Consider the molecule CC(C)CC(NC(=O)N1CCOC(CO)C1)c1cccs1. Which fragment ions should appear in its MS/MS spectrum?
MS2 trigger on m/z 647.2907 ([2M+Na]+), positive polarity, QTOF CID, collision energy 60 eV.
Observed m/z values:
MZ	335.140	173.058	115.085	98.060	73.030
norm. int.	100	10	8	5	4
CCS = 251.8
